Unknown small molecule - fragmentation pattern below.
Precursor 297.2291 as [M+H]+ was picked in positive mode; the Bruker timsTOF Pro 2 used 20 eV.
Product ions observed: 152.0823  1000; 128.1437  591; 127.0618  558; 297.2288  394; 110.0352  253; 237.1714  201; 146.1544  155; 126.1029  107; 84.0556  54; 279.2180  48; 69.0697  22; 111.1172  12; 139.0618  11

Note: [M+H]+ assumed; M = 297.2291 - 1.0073 = 296.2218 Da.
There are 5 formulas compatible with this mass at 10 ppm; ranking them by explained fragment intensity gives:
C15H28N4O2 +2.0 ppm, 100%
C10H29ClN8 +4.9 ppm, 73%
C8H25FN10O +7.2 ppm, 34%
C10H29ClN8 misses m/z 279.2180; C15H28N4O2 gets it as C15H27N4O+.
Assigned: C15H28N4O2; ppm error +2.0; rings + double bonds 4.
Observed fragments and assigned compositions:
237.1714 C12H21N4O+, loss of C3H8O
152.0823 C7H10N3O+, loss of C8H19NO
128.1437 C8H18N+, loss of C7H11N3O2
127.0618 C4H7N4O+, loss of C11H22O
110.0352 C4H4N3O+, loss of C11H25NO
Proposed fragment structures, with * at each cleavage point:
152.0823 *C(=O)Nc1ccnn1C(C)C
128.1437 *NCC(*)(CCC)CCC
127.0618 *NC(=O)Nc1ccnn1*
110.0352 *C(=O)Nc1ccnn1*
Answer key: 3-(2-hydroxy-2-propylpentyl)-1-[1-(propan-2-yl)-1H-pyrazol-5-yl]urea (C15H28N4O2); SMILES CC(C)n1nccc1NC(=O)NCC(O)(CCC)CCC
